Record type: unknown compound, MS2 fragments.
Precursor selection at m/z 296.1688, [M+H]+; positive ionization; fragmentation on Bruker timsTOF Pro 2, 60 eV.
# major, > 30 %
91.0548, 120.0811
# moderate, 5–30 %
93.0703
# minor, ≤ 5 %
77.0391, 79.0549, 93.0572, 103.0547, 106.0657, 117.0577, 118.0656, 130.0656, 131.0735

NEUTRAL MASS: 295.1606
PRECURSOR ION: C16H26NO2S+
FRAGMENTS: 131.0735 C9H9N+; 130.0656 C9H8N+; 120.0811 C8H10N+; 118.0656 C8H8N+; 106.0657 C7H8N+; 93.0703 C7H9+; 91.0548 C7H7+; 77.0391 C6H5+
DIAGNOSTIC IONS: 91.0548 = benzyl/tropylium; 77.0391 = phenyl
FORMULA: C16H25NO2S
RDBE: 5
GROUPS: aniline nitrogen; benzene ring
SMILES: CC1CCCCC1CNc1ccccc1CS(C)(=O)=O
NAME: 2-(methanesulfonylmethyl)-N-[(2-methylcyclohexyl)methyl]aniline
